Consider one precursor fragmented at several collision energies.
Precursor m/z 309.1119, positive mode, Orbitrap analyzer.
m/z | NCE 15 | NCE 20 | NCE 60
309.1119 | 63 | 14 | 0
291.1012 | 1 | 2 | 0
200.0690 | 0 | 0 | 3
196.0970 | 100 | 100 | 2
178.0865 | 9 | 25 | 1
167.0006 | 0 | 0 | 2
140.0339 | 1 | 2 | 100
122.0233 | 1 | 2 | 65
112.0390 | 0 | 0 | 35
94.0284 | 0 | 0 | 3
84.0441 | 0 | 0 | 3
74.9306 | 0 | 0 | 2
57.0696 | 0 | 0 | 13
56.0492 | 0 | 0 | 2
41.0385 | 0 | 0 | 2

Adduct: [M+H]+
Fragments: 178.0865 C10H12NO2+; 122.0233 C6H4NO2+; 57.0696 C4H9+
Formula: C14H17ClN4O2
Smiles: Cc1[nH]nc(NC(=O)c2cccn(CC(C)C)c2=O)c1Cl
